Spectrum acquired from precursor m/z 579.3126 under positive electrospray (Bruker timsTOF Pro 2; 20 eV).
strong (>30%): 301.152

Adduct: [2M+Na]+
Formula: C15H22N2O3
